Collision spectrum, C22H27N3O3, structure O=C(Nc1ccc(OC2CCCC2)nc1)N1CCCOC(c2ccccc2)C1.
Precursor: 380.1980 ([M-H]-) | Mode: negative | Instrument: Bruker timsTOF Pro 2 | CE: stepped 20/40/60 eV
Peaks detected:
strong (>30%): 118.067 [C8H8N-] 176.109 [C11H14NO-] 380.198 [C22H26N3O3-]
medium (5-30%): 91.056 [C7H7-] 108.034 [C5H4N2O-] 135.020 [C6H3N2O2-] 146.098 [C10H12N-] 177.105 [C10H13N2O-]
weak (<5%): 116.051 [C8H6N-] 311.128 [C17H17N3O3-]
